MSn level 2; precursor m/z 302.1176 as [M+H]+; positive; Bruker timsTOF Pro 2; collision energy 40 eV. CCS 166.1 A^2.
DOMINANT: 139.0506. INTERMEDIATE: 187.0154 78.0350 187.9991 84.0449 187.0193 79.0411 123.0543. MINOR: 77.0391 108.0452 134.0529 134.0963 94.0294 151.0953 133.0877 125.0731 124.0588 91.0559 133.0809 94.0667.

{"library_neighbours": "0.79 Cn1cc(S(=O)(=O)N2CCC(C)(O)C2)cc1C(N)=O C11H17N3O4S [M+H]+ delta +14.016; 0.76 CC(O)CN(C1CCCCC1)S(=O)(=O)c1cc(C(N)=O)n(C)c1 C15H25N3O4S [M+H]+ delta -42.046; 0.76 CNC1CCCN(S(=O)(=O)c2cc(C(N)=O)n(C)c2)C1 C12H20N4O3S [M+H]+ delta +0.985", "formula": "C12H19N3O4S", "smiles": "Cn1cc(S(=O)(=O)N(CCO)C2CCC2)cc1C(N)=O"}
